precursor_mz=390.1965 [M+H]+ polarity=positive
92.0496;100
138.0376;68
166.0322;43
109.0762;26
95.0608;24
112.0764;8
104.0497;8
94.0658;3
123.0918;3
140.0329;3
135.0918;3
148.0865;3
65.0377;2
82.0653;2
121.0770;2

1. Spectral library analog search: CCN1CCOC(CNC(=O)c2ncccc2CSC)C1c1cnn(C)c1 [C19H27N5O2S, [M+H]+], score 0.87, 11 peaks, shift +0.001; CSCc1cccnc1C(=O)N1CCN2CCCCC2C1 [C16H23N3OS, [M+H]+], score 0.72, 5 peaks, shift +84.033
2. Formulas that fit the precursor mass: C13H26F3N5O5 (+1.6 ppm), C19H27N5O2S (+1.7 ppm), C11H32ClN9S2 (-4.7 ppm), C12H28FN5O8 (-7.6 ppm); 76 CHNOPSFCl formulas within 10 ppm
3. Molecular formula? C19H27N5O2S
4. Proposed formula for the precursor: C19H28N5O2S+
5. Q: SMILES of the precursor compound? CSCc1cccnc1C(=O)N(C)CC1OCCN(C)C1c1cnn(C)c1
6. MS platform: Bruker timsTOF Pro 2
7. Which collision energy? 60 eV
8. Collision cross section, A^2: 190.2
